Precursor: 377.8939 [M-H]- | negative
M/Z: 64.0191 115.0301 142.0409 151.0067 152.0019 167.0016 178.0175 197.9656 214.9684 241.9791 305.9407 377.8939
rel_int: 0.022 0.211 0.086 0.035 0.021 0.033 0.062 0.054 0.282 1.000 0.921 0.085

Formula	C8H8Cl3N3O4S2
Class	Organoheterocyclic compounds > Thiadiazines > Benzothiadiazines
Smiles	NS(=O)(=O)c1cc2c(cc1Cl)NC(C(Cl)Cl)NS2(=O)=O
Name	6-Chloro-3-(dichloromethyl)-3,4-dihydro-2H-1,2,4-benzothiadiazine-7-sulfonamide 1,1-dioxide
Instrument	Orbitrap ID-X, MSn scans merged into one pseudo-MS2
Collision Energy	merged NCE 15/20/40/60
